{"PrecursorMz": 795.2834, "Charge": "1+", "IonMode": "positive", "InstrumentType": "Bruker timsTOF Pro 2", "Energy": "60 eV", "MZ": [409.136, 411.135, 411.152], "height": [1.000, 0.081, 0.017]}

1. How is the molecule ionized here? [2M+Na]+
2. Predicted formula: C21H23FN2O2S
3. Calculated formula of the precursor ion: C42H46F2N4NaO4S2+
